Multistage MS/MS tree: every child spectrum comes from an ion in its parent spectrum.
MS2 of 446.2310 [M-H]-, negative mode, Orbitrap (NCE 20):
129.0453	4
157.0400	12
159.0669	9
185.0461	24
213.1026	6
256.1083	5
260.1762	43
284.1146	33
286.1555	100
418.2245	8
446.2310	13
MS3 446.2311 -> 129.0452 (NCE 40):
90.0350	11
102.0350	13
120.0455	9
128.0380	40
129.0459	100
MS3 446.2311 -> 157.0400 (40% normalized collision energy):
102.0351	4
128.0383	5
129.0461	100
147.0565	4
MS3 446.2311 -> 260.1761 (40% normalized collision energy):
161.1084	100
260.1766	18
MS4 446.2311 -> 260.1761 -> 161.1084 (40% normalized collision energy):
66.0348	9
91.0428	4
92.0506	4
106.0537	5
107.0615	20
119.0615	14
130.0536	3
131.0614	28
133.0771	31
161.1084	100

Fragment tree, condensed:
C24H28N7O2- -(C16H23N5O2)-> C8H5N2-
C24H28N7O2- -(C9H6N4O)-> C15H22N3O- -(C5H9NO)-> C10H13N2-
FORMULA	C24H29N7O2
SMILES	CCCC(NC(=O)Cc1ccc(-n2cnnn2)cc1)C(=O)Nc1cccc(N2CCCC2)c1
